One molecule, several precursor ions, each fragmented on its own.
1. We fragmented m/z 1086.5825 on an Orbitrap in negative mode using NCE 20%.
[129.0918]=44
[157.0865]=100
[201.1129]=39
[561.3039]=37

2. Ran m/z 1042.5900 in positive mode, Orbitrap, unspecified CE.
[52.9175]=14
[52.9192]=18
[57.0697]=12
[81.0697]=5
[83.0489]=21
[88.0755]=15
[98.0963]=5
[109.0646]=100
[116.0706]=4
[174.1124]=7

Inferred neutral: 1041.5843 from 1086.5825 as [M+HCOO]-; 1041.5827 from 1042.5900 as [M+H]+
Question: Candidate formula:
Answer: C53H87NO19
Question: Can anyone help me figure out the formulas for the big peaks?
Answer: from the [M+H]+ precursor, 109.0646 C7H9O+, 88.0755 C4H10NO+, 83.0489 C5H7O+, 81.0697 C6H9+, 57.0697 C4H9+
Question: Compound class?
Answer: Carbohydrates and carbohydrate conjugates
Question: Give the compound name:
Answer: Tylvalosin
Question: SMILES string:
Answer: C1(C)OC(OC2C(C)OC(OC3C(CC=O)CC(C)C(=O)C=CC(C)=CC(COC4OC(C)C(O)C(OC)C4OC)C(CC)OC(=O)CC(OC(C)=O)C3C)C(O)C2N(C)C)CC(C)(O)C1OC(=O)CC(C)C
